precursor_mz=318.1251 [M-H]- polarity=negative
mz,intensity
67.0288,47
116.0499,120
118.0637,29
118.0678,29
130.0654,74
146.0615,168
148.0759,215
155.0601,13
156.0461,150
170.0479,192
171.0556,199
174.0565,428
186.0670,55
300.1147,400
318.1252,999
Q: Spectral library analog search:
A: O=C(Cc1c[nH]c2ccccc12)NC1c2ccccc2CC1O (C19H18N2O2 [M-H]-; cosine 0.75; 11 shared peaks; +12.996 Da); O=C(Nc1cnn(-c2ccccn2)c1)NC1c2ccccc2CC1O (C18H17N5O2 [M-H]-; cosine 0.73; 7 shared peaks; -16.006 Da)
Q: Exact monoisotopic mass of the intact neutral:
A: 319.1321
Q: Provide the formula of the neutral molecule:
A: C19H17N3O2
Q: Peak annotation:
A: 300.1147 C19H14N3O-, 174.0565 C10H8NO2-, 171.0556 C10H7N2O-, 170.0479 C10H6N2O-, 156.0461 C10H6NO-, 148.0759 C9H10NO-, 146.0615 C9H8NO-, 116.0499 C8H6N-
Q: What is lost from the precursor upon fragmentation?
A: H2O (water) to 300.1147
Q: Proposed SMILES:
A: O=C(NC1c2ccccc2CC1O)c1ccccc1-n1cccn1
Q: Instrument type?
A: Bruker timsTOF Pro 2
Q: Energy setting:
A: 20 eV
Q: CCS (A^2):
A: 174.3
